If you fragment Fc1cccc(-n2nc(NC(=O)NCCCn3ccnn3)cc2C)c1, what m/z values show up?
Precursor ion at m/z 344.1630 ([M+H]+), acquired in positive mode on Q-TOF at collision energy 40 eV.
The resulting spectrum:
strong (>30%): 218.073 [C11H9FN3O+]
medium (5-30%): 192.094 [C10H11FN3+]
weak (<5%): 110.072 [C5H8N3+] 127.098 [C5H11N4+] 135.049 148.056 149.054 150.072 151.068 175.066 [C10H8FN2+] 247.099 [C12H12FN4O+] 275.130 [C14H16FN4O+]
CCS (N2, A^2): 181.7
